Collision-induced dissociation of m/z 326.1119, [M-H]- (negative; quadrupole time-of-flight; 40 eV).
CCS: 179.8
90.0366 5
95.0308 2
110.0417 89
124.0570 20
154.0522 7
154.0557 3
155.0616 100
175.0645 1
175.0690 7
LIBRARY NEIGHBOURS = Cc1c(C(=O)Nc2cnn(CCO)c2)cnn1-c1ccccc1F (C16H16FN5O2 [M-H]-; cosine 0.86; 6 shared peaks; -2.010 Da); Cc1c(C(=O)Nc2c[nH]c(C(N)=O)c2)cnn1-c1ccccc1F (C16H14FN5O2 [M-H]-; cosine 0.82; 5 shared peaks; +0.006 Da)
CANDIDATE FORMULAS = C12H20ClF6N (+1.0 ppm), C18H15F2N3O (+2.6 ppm), C14H21ClF3NO2 (-6.5 ppm), C17H23ClFNS (-9.8 ppm); 51 CHNOPSFCl formulas within 10 ppm
FORMULA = C18H15F2N3O
FRAGMENTS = 155.0616 C10H7N2-; 154.0522 C10H6N2-; 124.0570 C7H7FN-; 110.0417 C6H5FN-
GROUPS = amide, benzene ring, pyrazole, aryl fluoride
SMILES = Cc1c(F)cccc1NC(=O)c1cnn(-c2ccccc2F)c1C
